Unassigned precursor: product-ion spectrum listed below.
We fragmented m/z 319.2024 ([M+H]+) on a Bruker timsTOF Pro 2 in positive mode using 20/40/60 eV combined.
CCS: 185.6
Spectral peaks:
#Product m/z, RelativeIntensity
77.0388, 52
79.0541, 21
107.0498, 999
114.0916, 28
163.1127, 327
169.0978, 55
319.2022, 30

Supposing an [M+H]+ ion, M works out to 319.2024 - 1.0073 = 318.1951 Da.
17 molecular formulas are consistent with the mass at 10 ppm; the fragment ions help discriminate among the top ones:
C11H26N8OS +0.3 ppm, 100%
C18H26N2O3 +2.5 ppm, 100%
C12H27N6O2P +5.7 ppm, 100%
Coverage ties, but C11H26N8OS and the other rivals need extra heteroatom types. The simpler C18H26N2O3 is right (+2.5 ppm; RDBE 7).
MS2 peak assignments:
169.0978 C8H13N2O2+, loss of C10H14O
163.1127 C11H15O+, loss of C7H12N2O2
107.0498 C7H7O+, loss of C11H20N2O2; hydroxybenzyl
77.0388 C6H5+, loss of C12H22N2O3; phenyl
Product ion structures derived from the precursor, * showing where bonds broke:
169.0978 *CNC(=O)NC1CC2CCC1O2
163.1127 *Cc1ccc(OCC(C)C)cc1
77.0388 *c1ccc(*)cc1
Top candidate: 1-{[4-(2-methylpropoxy)phenyl]methyl}-3-[(1S,2R,4R)-7-oxabicyclo[2.2.1]heptan-2-yl]urea, C18H26N2O3, SMILES CC(C)COc1ccc(CNC(=O)NC2CC3CCC2O3)cc1
